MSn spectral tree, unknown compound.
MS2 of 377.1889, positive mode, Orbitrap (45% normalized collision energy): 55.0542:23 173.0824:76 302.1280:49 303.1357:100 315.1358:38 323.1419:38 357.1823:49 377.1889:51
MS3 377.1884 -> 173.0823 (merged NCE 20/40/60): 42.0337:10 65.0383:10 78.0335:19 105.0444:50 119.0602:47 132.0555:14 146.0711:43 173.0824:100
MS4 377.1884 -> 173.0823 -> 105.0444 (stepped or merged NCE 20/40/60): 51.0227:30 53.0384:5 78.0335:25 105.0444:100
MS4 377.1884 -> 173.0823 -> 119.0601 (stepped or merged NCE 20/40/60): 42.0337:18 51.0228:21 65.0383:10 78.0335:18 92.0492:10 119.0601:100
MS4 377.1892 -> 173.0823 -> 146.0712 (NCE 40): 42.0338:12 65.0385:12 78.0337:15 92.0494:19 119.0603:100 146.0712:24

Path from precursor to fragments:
C21H22FN6+ -(C12H13FN2)-> C9H9N4+ -(C2H2N2)-> C7H7N2+
C21H22FN6+ -(C12H13FN2)-> C9H9N4+ -(CHN)-> C8H8N3+
Ionization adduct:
[M+H]+
MolecularFormula:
C21H21FN6
Give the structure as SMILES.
Cc1c(F)c(Nc2ccc(-c3cn(C)cn3)cn2)cc2c1ncn2CC1CC1
